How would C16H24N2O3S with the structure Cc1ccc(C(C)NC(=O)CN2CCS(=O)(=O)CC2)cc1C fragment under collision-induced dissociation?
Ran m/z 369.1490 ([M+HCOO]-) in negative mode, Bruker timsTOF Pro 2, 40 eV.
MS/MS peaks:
ABUNDANT, > 30 %: 231.1500 [C14H19N2O-], 205.1345 [C12H17N2O-] | LESS ABUNDANT, 5–30 %: 259.1817 [C16H23N2O-], 78.9860 [CH3O2S-] | LOW ABUNDANCE, ≤ 5 %: 105.0017 [C3H5O2S-]
Ion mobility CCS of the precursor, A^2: 186.3
